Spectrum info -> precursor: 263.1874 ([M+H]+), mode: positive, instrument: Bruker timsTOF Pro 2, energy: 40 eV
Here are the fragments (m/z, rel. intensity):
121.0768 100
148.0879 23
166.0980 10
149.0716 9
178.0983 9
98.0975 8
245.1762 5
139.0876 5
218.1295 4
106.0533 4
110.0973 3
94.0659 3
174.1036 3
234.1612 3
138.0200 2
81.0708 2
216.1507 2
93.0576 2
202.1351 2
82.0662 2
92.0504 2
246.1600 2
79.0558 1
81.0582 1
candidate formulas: C14H22N4O (+2.9 ppm), C12H27N2O2P (-3.4 ppm), C13H27ClN2O (-4.1 ppm), C14H30S2 (+4.7 ppm), C11H26N4OS (-10.0 ppm); 8 CHNOPSFCl formulas within 10 ppm
formula: C14H22N4O
fragments: 178.0983 C9H12N3O+, 166.0980 C8H12N3O+, 149.0716 C8H9N2O+, 148.0879 C8H10N3+, 121.0768 C7H9N2+
rdbe: 6
smiles: CN(C)c1ccnc(C(=O)NC2CCNC2(C)C)c1
name: 4-(dimethylamino)-N-(2,2-dimethylpyrrolidin-3-yl)pyridine-2-carboxamide
